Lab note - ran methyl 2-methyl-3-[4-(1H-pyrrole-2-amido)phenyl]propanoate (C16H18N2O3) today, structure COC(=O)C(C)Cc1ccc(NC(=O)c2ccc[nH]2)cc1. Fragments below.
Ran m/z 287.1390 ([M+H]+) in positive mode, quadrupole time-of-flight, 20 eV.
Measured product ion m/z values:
strong (>30%): 106.0655 [C7H8N+] 134.0970 [C9H12N+] 199.0874 [C12H11N2O+]
medium (5-30%): 68.0496 [C4H6N+] 94.0289 [C5H4NO+] 205.0413 227.1183 [C14H15N2O+] 255.1135 [C15H15N2O2+] 287.1392 [C16H19N2O3+]
weak (<5%): 162.0916 [C10H12NO+] 188.0717 [C11H10NO2+]
CCS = 170.6
